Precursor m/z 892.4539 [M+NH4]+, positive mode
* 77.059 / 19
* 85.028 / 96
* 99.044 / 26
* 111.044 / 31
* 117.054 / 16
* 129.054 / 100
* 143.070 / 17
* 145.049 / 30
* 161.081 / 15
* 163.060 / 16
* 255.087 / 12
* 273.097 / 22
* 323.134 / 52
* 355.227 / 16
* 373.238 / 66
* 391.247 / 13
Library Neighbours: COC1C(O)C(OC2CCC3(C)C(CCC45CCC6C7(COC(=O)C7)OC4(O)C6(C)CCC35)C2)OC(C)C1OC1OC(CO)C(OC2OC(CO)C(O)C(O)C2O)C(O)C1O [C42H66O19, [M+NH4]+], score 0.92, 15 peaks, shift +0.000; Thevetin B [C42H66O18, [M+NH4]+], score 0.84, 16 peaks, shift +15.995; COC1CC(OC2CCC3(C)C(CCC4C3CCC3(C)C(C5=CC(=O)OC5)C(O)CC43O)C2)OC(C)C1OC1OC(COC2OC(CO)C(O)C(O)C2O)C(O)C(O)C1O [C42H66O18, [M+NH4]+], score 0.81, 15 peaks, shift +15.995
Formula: C42H66O19
Fragments: 373.238 C23H33O4+; 145.049 C6H9O4+; 129.054 C6H9O3+; 99.044 C5H7O2+; 85.028 C4H5O2+
Rdbe: 10
Groups: lactone, alcohol, methoxy, glycoside, steroid-type tetracycle
Smiles: COC1C(O)C(OC2CCC3(C)C(CCC4C3CCC35COC6(COC(=O)C6)C3CCC45O)C2)OC(C)C1OC1OC(CO)C(OC2OC(CO)C(O)C(O)C2O)C(O)C1O
Instrument: Orbitrap ID-X
Collision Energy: NCE 20
